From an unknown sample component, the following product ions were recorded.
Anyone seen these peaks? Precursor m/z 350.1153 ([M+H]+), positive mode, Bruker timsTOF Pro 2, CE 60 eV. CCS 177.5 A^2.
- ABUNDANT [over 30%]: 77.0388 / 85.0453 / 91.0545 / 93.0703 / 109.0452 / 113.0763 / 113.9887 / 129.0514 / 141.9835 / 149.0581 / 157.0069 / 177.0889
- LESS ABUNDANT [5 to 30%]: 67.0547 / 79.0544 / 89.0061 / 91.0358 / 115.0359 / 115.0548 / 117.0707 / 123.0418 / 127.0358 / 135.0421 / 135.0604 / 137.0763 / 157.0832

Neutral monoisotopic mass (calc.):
349.1072
Which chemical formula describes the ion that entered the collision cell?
C14H19F3N3O2S+
Which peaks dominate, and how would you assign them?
177.0889 C9H12F3+, 141.9835 C4H2N2O2S+, 93.0703 C7H9+
What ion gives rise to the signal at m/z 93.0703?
C7H9+
Determine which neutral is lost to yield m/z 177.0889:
C5H7N3O2S
Provide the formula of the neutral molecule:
C14H18F3N3O2S
Count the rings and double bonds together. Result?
6
Functional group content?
methoxy; urea; piperidine; pyrrolidine; thiazole; trifluoromethyl
Structural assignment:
C(F)(F)(F)CC1CC2CCC(C1)N2C(=O)Nc1ncc(OC)s1
